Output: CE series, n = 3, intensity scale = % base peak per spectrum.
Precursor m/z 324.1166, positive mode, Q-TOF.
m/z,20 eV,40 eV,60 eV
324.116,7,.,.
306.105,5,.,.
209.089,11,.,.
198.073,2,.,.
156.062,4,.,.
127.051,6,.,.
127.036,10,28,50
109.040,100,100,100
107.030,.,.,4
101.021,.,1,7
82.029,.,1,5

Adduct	[M+H]+
Fragments	127.036 C7H5F2+
Formula	C15H15F2N3O3
Smiles	Cn1cc(C(=O)N(CCC(=O)O)Cc2ccc(F)c(F)c2)cn1
Name	3-{N-[(3,4-difluorophenyl)methyl]-1-(1-methyl-1H-pyrazol-4-yl)formamido}propanoic acid
